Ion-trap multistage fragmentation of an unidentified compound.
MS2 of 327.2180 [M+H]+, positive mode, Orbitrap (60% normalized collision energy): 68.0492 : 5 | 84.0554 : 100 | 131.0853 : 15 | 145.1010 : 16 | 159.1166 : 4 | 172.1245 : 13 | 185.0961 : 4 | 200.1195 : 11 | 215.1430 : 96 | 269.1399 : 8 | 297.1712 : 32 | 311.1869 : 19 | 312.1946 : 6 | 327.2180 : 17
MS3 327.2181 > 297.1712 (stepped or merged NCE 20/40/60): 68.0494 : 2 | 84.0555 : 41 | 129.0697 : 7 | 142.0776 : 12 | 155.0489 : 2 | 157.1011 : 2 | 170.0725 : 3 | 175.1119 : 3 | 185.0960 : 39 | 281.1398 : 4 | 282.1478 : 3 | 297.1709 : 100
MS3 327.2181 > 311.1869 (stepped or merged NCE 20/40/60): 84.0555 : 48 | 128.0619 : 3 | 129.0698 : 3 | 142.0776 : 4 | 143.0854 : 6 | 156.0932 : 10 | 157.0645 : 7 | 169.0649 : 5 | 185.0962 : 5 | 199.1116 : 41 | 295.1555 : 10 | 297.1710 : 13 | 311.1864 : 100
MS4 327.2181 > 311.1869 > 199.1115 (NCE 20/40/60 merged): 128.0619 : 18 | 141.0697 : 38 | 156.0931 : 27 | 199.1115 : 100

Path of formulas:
C19H27N4O+ -(C2H6)-> C17H21N4O+
C19H27N4O+ -(CH4)-> C18H23N4O+ -(C4H8N4)-> C14H15O+
Molecular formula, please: C19H26N4O
Structural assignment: Cn1nncc1CNC(=O)c1ccc2c(c1)C(C)(C)CCC2(C)C
